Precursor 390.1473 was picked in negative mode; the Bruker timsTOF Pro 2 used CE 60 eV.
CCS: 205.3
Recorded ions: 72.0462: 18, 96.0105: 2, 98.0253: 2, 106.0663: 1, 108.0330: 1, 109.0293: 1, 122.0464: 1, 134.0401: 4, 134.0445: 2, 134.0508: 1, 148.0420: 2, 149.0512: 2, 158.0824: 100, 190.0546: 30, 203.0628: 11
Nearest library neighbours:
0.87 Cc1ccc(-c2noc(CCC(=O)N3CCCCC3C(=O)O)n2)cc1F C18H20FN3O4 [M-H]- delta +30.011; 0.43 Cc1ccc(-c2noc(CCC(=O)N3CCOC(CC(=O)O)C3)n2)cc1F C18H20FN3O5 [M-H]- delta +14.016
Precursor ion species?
[M-H]-
MolecularFormula:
C19H22FN3O5
MS2 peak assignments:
203.0628 C11H8FN2O-; 158.0824 C7H12NO3-; 72.0462 C3H6NO-
Mass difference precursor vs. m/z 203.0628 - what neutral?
C8H13NO4
Does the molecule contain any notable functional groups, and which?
carboxylic acid; amide; benzene ring; aryl fluoride
Structure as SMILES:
Cc1ccc(-c2noc(CCC(=O)N(CC(=O)O)C3CCOCC3)n2)cc1F
